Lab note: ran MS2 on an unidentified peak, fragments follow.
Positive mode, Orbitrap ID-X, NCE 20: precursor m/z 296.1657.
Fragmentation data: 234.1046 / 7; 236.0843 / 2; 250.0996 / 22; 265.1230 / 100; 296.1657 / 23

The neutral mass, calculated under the [M+H]+ assumption, is 296.1657 - 1.0073 = 295.1584 Da.
Even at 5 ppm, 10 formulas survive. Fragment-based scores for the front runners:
C13H27Cl2N3 +0.7 ppm, 2%
C11H23ClFN5O +3.1 ppm, 100%
C10H23FN5O2P +3.7 ppm, 100%
C19H21NO2 +4.0 ppm, 100%
Tie-break: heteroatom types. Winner C19H21NO2 (+4.0 ppm, RDBE 10); runner-up C11H23ClFN5O needs more element kinds.
Product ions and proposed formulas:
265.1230 C18H17O2+, loss of methylamine (CH5N)
250.0996 C17H14O2+, loss of C2H8N
234.1046 C17H14O+, loss of C2H8NO
Substructure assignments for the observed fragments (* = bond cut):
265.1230 *CCc1cc(OC)c(OC)c2c1C(*)Cc1ccccc1-2
250.0996 *Cc1cc(OC)c(OC)c2c1C(*)Cc1ccccc1-2
What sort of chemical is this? Alkaloids and derivatives > Aporphines
The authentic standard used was Nuciferine, C19H21NO2, SMILES COc1cc2c3c(c1OC)-c1ccccc1CC3N(C)CC2.
